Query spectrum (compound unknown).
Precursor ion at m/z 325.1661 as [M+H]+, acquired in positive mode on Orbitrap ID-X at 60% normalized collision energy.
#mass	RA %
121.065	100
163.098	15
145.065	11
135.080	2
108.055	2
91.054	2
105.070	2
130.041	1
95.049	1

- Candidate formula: C18H20N4O2
- What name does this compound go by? N-{2-ETHYL-[1,2,4]TRIAZOLO[1,5-A]PYRIDIN-8-YL}-3-(4-METHOXYPHENYL)PROPANAMIDE
- Predicted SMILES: CCc1nc2c(NC(=O)CCc3ccc(OC)cc3)cccn2n1
